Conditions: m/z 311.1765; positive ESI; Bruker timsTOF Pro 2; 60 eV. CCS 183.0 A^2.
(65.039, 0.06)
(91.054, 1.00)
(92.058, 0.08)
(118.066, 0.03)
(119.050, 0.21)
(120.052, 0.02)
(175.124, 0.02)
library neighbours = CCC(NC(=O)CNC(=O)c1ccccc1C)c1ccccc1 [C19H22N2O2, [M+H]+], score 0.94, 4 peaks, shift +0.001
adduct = [M+H]+
neutral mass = 310.1681
formula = C19H22N2O2
fragments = 119.050 C8H7O+, 118.066 C8H8N+, 91.054 C7H7+
smiles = Cc1cccc(C(=O)NCC(C)NC(=O)c2cccc(C)c2)c1
